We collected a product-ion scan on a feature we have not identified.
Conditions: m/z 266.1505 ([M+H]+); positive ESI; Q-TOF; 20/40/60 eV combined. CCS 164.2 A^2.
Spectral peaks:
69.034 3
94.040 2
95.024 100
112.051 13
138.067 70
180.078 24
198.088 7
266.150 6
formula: C13H19N3O3
smiles: CC(CC(=O)O)NC(=O)c1ccnn1CC1CCC1
